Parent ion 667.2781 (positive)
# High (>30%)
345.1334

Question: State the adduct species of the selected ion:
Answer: [2M+Na]+
Question: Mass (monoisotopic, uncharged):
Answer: 322.1441
Question: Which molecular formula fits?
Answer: C15H19FN4O3
Question: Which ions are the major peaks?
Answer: 345.1334 C15H19FN4NaO3+
Question: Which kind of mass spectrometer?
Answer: Bruker timsTOF Pro 2
Question: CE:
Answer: 20 eV
Question: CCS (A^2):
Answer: 246.6
